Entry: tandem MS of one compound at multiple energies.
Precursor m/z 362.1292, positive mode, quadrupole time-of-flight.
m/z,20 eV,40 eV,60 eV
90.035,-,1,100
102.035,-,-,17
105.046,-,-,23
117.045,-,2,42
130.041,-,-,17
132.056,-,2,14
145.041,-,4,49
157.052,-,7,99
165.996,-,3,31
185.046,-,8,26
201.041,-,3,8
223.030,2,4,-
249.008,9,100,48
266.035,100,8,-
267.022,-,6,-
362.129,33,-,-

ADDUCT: [M+H]+
FORMULA: C16H19N5O3S
SMILES: O=C(NC1CCCCCC1)c1nc2n(n1)-c1ccccc1S(=O)(=O)N2
